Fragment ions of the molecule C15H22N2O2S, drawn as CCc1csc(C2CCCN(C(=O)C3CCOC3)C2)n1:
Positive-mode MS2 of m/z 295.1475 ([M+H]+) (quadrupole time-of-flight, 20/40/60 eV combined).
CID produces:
Intense (over 30%)	295.1481 [C15H23N2O2S+]
Moderate (5 to 30%)	126.0375 [C6H8NS+], 127.0451 [C6H9NS+], 140.0532 [C7H10NS+], 165.0609 [C9H11NS+], 168.0846 [C9H14NS+], 180.0847 [C10H14NS+], 197.1115 [C10H17N2S+]
Faint (up to 5%)	128.0532 [C6H10NS+], 154.0685 [C8H12NS+], 164.0530 [C9H10NS+], 265.1378 [C14H21N2OS+]
